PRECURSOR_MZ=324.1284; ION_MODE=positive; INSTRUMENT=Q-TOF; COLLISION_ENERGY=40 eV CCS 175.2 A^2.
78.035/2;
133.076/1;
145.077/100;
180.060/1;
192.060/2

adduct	[M+H]+
formula	C17H17N5S
rdbe	12
smiles	Cc1sc2ncnc(NCCc3cn4ccccc4n3)c2c1C
